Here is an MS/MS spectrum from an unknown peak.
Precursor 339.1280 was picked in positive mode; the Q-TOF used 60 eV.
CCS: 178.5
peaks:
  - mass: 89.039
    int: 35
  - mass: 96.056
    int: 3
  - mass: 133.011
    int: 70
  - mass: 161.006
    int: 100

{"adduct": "[M+H]+", "fragments": "161.006 C9H5OS+, 133.011 C8H5S+", "formula": "C18H18N4OS", "groups": "amide; benzene ring; piperidine; thiophene", "smiles": "O=C(c1cc2ccccc2s1)N1CCC(Nc2cccnn2)CC1"}
